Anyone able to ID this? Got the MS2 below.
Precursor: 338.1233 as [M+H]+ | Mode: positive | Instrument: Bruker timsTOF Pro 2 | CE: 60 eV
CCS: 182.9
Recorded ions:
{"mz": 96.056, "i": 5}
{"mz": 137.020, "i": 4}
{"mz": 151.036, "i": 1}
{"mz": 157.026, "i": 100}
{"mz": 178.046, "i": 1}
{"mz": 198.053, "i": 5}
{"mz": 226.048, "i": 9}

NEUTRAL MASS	337.1150
PRECURSOR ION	C15H15F3N5O+
FRAGMENTS	226.048 C11H7F3NO+, 198.053 C10H7F3N+, 96.056 C4H6N3+
FORMULA	C15H14F3N5O
RDBE	10
GROUPS	amide; benzene ring; indole; trifluoromethyl
SMILES	Cn1c(C(=O)NCCc2nnc[nH]2)cc2cc(C(F)(F)F)ccc21
